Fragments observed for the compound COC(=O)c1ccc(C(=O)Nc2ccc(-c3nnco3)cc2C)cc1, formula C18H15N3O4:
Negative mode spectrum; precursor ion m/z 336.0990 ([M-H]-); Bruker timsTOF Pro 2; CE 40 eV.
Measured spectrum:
- 120.022 = 4
- 135.045 = 18
- 157.041 = 42
- 216.070 = 4
- 265.099 = 6
- 275.083 = 54
- 293.093 = 100
